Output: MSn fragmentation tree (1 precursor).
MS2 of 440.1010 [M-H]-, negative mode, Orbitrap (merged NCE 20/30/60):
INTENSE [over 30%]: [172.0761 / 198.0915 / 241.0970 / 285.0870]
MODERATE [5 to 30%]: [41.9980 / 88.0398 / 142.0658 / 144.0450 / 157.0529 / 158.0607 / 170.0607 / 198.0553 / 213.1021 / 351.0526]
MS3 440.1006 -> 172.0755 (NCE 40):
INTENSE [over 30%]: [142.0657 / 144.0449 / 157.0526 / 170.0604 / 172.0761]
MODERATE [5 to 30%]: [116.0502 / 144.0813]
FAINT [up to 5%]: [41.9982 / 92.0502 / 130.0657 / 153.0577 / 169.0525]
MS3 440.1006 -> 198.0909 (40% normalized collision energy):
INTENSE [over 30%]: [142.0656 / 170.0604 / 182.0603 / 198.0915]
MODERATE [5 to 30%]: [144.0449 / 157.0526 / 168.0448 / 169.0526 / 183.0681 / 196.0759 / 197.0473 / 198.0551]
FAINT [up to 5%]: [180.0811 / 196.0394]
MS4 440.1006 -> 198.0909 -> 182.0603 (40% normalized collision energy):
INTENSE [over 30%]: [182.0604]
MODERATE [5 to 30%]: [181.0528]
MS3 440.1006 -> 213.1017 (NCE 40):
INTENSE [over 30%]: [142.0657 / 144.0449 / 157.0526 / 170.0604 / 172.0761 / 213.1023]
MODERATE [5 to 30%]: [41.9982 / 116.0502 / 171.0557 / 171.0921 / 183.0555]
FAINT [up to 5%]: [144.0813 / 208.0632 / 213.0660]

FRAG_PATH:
C22H19ClN3O5- -(C11H9ClN2O4)-> C11H10NO-
Q: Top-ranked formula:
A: C22H20ClN3O5
Q: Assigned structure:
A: CC(NC(=O)C(Cc1cc(=O)[nH]c2ccccc12)NC(=O)c1ccc(Cl)cc1)C(=O)O
